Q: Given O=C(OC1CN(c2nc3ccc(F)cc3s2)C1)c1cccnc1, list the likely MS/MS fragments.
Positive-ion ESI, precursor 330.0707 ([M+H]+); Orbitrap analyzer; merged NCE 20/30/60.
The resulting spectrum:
(207.039 999) C10H8FN2S+
(330.071 274) C16H13FN3O2S+
(180.028 223) C9H7FNS+
(167.020 195)
(127.001 78)
(154.012 48) C7H5FNS+
(78.034 40) C5H4N+
(106.029 34) C6H4NO+
(166.012 34) C8H5FNS+
(124.039 31) C6H6NO2+
(190.012 30) C10H5FNS+
(197.018 24)
(168.015 23) C7H5FN2S+
(148.056 21)
